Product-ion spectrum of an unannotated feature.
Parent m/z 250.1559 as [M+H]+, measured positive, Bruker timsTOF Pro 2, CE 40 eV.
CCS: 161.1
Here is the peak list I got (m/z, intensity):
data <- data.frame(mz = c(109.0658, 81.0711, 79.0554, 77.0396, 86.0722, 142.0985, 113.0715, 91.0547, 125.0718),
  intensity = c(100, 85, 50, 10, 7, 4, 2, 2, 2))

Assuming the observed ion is [M+H]+, M is 250.1559 - 1.0073 = 249.1486 Da.
Formula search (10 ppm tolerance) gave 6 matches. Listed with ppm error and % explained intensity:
C10H20FN3O3 -1.0 ppm, 99%
C11H24NO3P -3.0 ppm, 37%
C13H19N3O2 +3.6 ppm, 100%
C8H20ClN7 +7.0 ppm, 36%
C10H23N3O2S -9.9 ppm, 37%
Note: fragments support C13H19N3O2 best. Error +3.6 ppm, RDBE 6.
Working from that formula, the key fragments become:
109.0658 C7H9O+, loss of C6H11N3O
86.0722 C3H8N3+, loss of C10H12O2
81.0711 C6H9+, loss of C7H11N3O2
79.0554 C6H7+, loss of C7H13N3O2
77.0396 C6H5+, loss of C7H15N3O2
Structural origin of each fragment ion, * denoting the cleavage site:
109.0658 *C(=O)C1C2CCCC21
81.0711 *C1C2CCCC12
79.0554 *C1C2CCCC12
The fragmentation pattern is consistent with CCc1nc(CCNC(=O)C2C3CCCC32)no1, formula C13H19N3O2.
